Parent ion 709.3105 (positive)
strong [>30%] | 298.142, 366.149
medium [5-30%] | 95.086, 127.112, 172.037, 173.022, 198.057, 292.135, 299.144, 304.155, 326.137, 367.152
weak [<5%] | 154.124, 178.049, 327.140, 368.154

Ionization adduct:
[2M+Na]+
Proposed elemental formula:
C17H23F2NO4
Precursor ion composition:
C34H46F4N2NaO8+
Resolved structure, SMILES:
C1CCCCC1(CNC(=O)c1ccc(OC)cc1OC(F)F)OC
Which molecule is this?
2-(difluoromethoxy)-4-methoxy-N-[(1-methoxycyclohexyl)methyl]benzamide
MS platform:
Bruker timsTOF Pro 2
Which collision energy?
60 eV
Collision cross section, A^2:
265.5
